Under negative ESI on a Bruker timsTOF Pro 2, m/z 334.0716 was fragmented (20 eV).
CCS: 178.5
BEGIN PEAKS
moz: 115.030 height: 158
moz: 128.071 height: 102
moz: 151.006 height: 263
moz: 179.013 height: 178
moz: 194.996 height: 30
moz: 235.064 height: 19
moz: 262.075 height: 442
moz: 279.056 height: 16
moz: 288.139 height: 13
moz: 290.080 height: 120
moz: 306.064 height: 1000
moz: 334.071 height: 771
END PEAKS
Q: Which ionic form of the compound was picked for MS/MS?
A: [M-H]-
Q: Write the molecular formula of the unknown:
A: C14H14ClN5O3
Q: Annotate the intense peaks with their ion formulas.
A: 290.080 C13H13ClN5O-; 179.013 C7H4ClN4-; 128.071 C6H10NO2-
Q: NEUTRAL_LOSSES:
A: CO2 (carbon dioxide) to 290.080
Q: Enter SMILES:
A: O=C(O)C1CCCN(C(=O)c2ccc(-n3cnnn3)cc2Cl)C1
Q: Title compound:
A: 1-[2-chloro-4-(1H-1,2,3,4-tetrazol-1-yl)benzoyl]piperidine-3-carboxylic acid
